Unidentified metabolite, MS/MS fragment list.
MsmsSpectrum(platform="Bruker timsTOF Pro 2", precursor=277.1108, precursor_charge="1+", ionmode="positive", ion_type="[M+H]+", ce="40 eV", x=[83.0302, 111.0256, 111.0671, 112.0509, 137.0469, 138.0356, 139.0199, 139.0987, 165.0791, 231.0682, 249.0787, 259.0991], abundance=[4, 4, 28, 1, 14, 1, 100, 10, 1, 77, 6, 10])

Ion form [M+H]+; neutral M computed as 277.1108 - 1.0073 = 276.1035.
There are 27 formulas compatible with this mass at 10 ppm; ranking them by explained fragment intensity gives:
C10H14F2N4O3 +0.5 ppm, 100%
C11H18FN2O3P -1.4 ppm, 100%
C7H15F3N4O4 -3.7 ppm, 100%
C13H13FN4O2 +4.6 ppm, 100%
C8H19F2N2O4P -5.5 ppm, 100%
The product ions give C13H13FN4O2 and C10H14F2N4O3 the same support; formula: C13H13FN4O2 (+4.6 ppm, RDBE 9).
Observed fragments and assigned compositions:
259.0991 C13H12FN4O+, loss of water (H2O)
249.0787 C11H10FN4O2+, loss of ethylene (C2H4)
231.0682 C11H8FN4O+, loss of C2H6O
139.0199 C7H4FO2+, loss of C6H10N4
111.0256 C6H4FO+, loss of C7H10N4O
83.0302 C5H4F+, loss of C8H10N4O2
Assigned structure O=C(Nc1n[nH]c(C2CCC2)n1)c1ccc(O)cc1F; molecular formula C13H13FN4O2.
